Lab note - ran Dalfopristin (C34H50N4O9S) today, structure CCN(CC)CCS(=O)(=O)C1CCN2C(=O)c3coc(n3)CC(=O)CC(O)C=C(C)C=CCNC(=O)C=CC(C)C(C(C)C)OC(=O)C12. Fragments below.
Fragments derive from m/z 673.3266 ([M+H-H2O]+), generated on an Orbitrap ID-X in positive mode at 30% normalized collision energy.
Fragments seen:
s, 30-100%: 166.089 [C6H16NO2S+]
m, 5-30%: 355.129 337.119 336.135 260.092 137.096 133.065 109.101
w, 0-5%: 311.140 310.156 100.112 [C6H14N+] 58.065 [C3H8N+]
